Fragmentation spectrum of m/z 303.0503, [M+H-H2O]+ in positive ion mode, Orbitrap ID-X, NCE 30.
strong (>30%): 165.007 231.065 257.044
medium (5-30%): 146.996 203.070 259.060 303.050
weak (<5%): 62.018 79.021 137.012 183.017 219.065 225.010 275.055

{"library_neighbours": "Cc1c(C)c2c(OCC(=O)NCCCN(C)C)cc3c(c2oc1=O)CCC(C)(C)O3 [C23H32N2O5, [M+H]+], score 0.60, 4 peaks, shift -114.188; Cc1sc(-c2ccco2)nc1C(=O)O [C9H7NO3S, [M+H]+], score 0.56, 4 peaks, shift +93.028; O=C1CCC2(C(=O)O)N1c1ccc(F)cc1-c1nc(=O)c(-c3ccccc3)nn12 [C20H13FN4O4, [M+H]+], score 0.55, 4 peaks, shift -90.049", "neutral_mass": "320.0532", "formula": "C15H12O8", "precursor_ion": "C15H11O7+", "fragments": "275.055 C14H11O6+, 259.060 C14H11O5+, 257.044 C14H9O5+, 231.065 C13H11O4+, 219.065 C12H11O4+, 203.070 C12H11O3+", "class": "Benzene and substituted derivatives / Benzoic acids and derivatives", "smiles": "COc1cc(O)c(C(=O)O)c(-c2c(C)cc(C(=O)O)oc2=O)c1", "name": "alternarian acid", "reported_from": "Alternaria mali"}
